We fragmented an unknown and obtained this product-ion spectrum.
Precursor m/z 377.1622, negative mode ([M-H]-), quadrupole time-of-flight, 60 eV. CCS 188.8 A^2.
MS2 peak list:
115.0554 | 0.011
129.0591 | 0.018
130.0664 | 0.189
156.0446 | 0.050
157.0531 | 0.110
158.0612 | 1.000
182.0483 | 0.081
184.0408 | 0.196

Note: [M-H]- assumed; M = 377.1622 + 1.0073 = 378.1695 Da.
Within 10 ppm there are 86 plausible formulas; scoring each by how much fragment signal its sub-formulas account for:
C21H22N4O3 +0.8 ppm, 100%
C14H22N10OS -1.1 ppm, 100%
C18H23FN4O4 -2.3 ppm, 100%
Rather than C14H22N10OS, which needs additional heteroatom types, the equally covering C21H22N4O3 is selected (+0.8 ppm, RDBE 13).
Proposed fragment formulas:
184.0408 C11H6NO2-, loss of C10H15N3O
182.0483 C11H6N2O-, loss of C10H15N2O2
158.0612 C10H8NO-, loss of C11H13N3O2
156.0446 C10H6NO-, loss of C11H15N3O2
130.0664 C9H8N-, loss of C12H13N3O3
Proposed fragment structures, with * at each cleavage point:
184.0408 *C(=O)Cc1cc2ccccc2[nH]c1=O
158.0612 *Cc1cc2ccccc2[nH]c1=O
156.0446 *Cc1cc2ccccc2[nH]c1=O
Confirmed: O=C(Cc1cc2ccccc2[nH]c1=O)NCc1ccnc(N2CCOCC2)c1 (C21H22N4O3).
